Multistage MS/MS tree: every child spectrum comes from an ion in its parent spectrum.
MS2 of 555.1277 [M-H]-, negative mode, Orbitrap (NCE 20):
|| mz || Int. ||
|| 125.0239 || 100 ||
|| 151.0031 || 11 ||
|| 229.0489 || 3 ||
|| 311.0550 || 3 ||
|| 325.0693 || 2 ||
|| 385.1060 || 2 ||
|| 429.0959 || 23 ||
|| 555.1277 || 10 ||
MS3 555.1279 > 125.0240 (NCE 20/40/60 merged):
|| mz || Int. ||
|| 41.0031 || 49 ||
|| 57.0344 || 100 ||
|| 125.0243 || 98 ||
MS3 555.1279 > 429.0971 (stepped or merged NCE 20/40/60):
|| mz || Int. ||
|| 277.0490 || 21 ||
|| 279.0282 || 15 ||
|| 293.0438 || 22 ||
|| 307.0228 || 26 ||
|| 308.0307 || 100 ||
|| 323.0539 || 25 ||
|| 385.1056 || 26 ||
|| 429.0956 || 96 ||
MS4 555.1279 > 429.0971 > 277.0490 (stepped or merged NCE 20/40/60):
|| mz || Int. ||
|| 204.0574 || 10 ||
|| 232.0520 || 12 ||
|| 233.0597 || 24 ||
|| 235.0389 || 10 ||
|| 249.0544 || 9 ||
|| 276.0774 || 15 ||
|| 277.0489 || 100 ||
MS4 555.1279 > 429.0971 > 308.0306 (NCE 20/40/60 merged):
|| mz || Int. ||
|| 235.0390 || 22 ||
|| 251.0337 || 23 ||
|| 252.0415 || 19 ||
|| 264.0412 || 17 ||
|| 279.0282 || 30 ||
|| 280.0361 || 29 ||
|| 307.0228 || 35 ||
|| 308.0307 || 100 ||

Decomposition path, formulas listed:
C31H23O10- -(C25H18O7)-> C6H5O3-
C31H23O10- -(C6H6O3)-> C25H17O7- -(C8H8O3)-> C17H9O4-
C31H23O10- -(C6H6O3)-> C25H17O7- -(C8H9O)-> C17H8O6-
FORMULA: C31H24O10
CLASS: Flavonoids / Biflavonoids and polyflavonoids
NP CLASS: Shikimates and Phenylpropanoids / Flavonoids
SMILES: COc1ccc(C2Oc3cc(O)cc(O)c3C(=O)C2C2C(=O)c3c(O)cc(O)cc3OC2c2ccc(O)cc2)cc1
NAME: Sikokianin C
